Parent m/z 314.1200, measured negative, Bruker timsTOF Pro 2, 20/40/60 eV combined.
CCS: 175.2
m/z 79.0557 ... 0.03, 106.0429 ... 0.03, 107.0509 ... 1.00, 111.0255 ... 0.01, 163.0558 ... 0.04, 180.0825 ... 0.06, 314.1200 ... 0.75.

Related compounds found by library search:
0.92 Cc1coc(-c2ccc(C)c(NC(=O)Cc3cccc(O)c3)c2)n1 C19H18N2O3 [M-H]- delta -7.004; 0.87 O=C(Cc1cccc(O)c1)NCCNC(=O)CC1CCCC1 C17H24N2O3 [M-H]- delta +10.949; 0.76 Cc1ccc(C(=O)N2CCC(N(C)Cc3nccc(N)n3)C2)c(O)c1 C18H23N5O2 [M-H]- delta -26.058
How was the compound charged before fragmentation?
[M-H]-
Q: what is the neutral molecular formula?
C18H18FNO3
Main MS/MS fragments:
180.0825 C10H11FNO-, 79.0557 C6H7-
double_bond_equivalents:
10
Propose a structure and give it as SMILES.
c1(CC(=O)NC2CCCOc3c(F)cccc32)cccc(O)c1
Name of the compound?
N-(9-fluoro-2,3,4,5-tetrahydro-1-benzoxepin-5-yl)-2-(3-hydroxyphenyl)acetamide
